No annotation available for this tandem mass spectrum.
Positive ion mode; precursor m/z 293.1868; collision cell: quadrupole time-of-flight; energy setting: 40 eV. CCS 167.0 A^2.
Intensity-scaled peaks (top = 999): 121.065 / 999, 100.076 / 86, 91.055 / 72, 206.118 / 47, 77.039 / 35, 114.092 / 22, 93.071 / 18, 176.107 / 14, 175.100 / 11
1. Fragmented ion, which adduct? [M+H]+
2. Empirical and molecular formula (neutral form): C16H24N2O3
3. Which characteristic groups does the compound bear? amide; methoxy; tertiary amine; benzene ring; morpholine
4. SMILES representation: C(CN1CCOCC1)N(C)C(=O)C(OC)c1ccccc1
5. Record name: 2-methoxy-N-methyl-N-[2-(morpholin-4-yl)ethyl]-2-phenylacetamide
